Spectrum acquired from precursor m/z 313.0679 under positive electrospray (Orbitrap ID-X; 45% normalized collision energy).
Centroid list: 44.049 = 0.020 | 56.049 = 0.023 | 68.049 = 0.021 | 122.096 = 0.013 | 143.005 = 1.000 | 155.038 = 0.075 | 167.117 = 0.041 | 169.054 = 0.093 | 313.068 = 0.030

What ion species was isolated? [M+H]+. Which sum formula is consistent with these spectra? C13H14ClFN4S. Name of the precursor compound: 1-[(2-chloro-6-fluorophenyl)methyl]-4-(1,2,5-thiadiazol-3-yl)piperazine. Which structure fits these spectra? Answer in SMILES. Fc1cccc(Cl)c1CN1CCN(c2cnsn2)CC1.
